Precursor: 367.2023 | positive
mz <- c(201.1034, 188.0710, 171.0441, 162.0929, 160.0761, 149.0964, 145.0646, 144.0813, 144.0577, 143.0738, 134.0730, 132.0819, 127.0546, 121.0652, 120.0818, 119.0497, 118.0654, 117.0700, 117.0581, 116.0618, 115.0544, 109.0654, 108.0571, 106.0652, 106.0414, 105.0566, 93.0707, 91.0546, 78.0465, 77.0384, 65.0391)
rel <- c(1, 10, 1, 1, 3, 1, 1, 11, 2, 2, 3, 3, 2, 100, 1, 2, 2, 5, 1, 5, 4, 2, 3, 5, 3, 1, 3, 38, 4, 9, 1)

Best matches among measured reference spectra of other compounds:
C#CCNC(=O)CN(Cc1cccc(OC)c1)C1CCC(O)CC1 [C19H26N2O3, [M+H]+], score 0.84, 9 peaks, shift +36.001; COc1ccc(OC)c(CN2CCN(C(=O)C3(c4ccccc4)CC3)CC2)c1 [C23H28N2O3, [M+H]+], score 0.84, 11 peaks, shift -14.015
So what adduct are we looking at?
[M+H]+
Neutral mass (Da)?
366.1943
Which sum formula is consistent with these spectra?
C22H26N2O3
Precursor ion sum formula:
C22H27N2O3+
Best-matching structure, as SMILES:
CCC(c1cccc(OC)c1)N(C)C(=O)c1ccc2c(c1)CCCC(=O)N2
Instrument:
Bruker timsTOF Pro 2
Energy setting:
60 eV
CCS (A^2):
196.2
